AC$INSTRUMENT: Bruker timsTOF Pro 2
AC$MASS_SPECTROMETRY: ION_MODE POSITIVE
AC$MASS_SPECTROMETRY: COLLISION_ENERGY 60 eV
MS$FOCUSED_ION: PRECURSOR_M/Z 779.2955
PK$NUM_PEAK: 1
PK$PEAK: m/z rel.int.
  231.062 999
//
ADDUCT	[2M+H]+
FORMULA	C21H21F2NO4
